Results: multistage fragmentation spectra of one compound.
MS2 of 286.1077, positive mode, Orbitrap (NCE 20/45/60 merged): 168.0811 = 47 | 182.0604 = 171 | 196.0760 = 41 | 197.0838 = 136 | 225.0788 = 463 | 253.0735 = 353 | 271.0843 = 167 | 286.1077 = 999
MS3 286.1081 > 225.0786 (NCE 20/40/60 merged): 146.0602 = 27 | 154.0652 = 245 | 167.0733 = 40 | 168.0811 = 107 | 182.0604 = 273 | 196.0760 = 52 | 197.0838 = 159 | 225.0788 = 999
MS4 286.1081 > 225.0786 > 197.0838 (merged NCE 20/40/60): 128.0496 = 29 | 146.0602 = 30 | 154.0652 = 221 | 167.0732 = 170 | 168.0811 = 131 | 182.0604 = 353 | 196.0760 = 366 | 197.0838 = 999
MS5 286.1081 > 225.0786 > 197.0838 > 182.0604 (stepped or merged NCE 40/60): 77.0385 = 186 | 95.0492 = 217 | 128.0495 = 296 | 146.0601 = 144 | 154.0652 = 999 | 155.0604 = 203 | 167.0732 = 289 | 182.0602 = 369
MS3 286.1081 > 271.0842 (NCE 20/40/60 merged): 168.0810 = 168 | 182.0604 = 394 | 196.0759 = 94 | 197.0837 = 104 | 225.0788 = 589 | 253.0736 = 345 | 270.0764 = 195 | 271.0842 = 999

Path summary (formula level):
C16H16NO4+ -(C2H5O2)-> C14H11NO2+ -(CO)-> C13H11NO+ -(CH3)-> C12H8NO+
C16H16NO4+ -(CH3)-> C15H13NO4+
1. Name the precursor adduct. [M+H]+
2. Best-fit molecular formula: C16H15NO4
3. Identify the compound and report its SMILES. COc1cc2c(c(OC)c1O)c(=O)c1ccccc1n2C
